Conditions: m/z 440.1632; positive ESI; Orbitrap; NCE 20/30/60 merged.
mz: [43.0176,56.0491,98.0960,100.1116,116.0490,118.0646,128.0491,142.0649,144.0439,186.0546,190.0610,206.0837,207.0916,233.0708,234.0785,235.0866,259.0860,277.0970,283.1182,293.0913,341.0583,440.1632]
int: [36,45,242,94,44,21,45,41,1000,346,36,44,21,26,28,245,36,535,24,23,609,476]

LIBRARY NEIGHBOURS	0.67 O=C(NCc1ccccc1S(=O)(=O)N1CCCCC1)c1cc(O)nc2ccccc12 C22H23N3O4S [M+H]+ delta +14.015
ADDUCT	[M+H]+
NEUTRAL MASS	439.1566
CANDIDATE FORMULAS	C20H23F2N3O6 (+1.0 ppm), C23H25N3O4S (-1.5 ppm), C16H28ClFN5O4P (+1.8 ppm), C19H28ClF2NO6 (-3.2 ppm); 100 CHNOPSFCl formulas within 5 ppm
FORMULA	C23H25N3O4S
PRECURSOR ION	C23H26N3O4S+
FRAGMENTS	341.0583 C17H13N2O4S+, 277.0970 C17H13N2O2+, 235.0866 C15H11N2O+
SMILES	O=C(Nc1ccc(S(=O)(=O)N2CCC(C)CC2)cc1)c1c(-c2ccccc2)noc1C
NAME	5-methyl-N-{4-[(4-methylpiperidin-1-yl)sulfonyl]phenyl}-3-phenyl-1,2-oxazole-4-carboxamide
